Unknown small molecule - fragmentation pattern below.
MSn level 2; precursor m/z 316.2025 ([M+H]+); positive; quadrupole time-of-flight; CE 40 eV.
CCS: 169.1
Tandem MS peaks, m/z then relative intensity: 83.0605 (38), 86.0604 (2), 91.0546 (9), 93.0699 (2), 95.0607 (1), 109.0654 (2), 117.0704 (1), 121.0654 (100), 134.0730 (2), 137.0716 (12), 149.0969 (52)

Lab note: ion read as [M+H]+, so M = 316.2025 - 1.0073 = 315.1952 Da.
formula_candidates=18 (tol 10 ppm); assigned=C18H25N3O2; error=+1.7 ppm; rdbe=8
Fragment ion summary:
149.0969 C10H13O+, loss of C8H13N3O
137.0716 C7H9N2O+, loss of C11H17NO
121.0654 C8H9O+, loss of C10H17N3O; methoxybenzyl
91.0546 C7H7+, loss of C11H19N3O2; benzyl/tropylium
83.0605 C4H7N2+, loss of C14H19NO2
Everything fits N-[1-(4-methoxyphenyl)propan-2-yl]-N-methyl-3-(4-methyl-1H-pyrazol-1-yl)propanamide, C18H25N3O2, SMILES COc1ccc(CC(C)N(C)C(=O)CCn2cc(C)cn2)cc1.
